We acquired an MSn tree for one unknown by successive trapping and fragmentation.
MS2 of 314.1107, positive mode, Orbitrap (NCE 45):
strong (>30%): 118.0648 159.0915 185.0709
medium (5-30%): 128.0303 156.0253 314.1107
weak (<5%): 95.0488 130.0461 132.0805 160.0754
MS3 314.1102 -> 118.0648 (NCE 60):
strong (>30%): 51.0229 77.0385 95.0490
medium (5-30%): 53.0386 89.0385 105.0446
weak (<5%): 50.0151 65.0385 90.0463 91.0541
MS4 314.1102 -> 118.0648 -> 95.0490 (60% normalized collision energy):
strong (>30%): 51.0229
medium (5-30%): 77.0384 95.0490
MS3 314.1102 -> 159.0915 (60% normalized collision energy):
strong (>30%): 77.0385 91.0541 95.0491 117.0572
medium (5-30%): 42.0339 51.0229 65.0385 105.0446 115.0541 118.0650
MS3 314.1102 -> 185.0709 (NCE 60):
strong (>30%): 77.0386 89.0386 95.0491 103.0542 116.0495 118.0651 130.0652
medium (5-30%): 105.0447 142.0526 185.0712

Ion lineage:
C17H14F2N3O+ -(C7H3F2NO)-> C10H11N2+
C17H14F2N3O+ -(C6H5F2N)-> C11H9N2O+
Adduct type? [M+H]+. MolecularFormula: C17H13F2N3O. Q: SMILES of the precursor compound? Cc1c(C(=O)Nc2cc(F)cc(F)c2)cnn1-c1ccccc1.
